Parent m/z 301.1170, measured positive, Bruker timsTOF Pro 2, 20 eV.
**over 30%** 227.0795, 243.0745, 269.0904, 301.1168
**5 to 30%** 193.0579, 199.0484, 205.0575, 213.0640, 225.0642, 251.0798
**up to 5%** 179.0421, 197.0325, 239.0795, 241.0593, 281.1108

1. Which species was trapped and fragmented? [M+H]+
2. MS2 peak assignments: 269.0904 C13H12F3N2O+; 243.0745 C11H10F3N2O+; 227.0795 C11H10F3N2+; 225.0642 C11H8F3N2+; 213.0640 C10H8F3N2+
3. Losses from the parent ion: CH4O (methanol) to 269.0904; C3H6O2 (C3H6O2 (methyl acetate or propionic acid)) to 227.0795; C4H8O2 (C4H8O2) to 213.0640
4. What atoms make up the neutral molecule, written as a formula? C14H15F3N2O2
5. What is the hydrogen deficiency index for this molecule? 7
6. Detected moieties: methoxy; aniline nitrogen; nitrile; benzene ring; morpholine; trifluoromethyl
7. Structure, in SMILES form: COCC1CN(c2cc(C#N)ccc2C(F)(F)F)CCO1
